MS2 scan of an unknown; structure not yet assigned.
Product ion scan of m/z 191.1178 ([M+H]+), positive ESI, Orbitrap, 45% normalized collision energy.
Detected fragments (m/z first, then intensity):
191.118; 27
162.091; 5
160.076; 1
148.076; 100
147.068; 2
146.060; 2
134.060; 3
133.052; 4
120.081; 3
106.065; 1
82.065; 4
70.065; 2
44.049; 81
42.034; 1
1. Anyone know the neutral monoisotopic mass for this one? 190.1106
2. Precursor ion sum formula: C11H15N2O+
3. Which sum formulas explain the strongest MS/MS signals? 162.091 C10H12NO+; 148.076 C9H10NO+; 44.049 C2H6N+
4. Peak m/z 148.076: C9H10NO+
5. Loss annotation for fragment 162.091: CH3N
6. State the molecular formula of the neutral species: C11H14N2O
7. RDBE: 6
8. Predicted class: Cytisine and derivatives
9. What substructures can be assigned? secondary amine; pyridine; piperidine
10. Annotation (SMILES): O=c1cccc2n1CC1CNCC2C1
11. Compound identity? Cytisine
12. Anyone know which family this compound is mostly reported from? Fabaceae
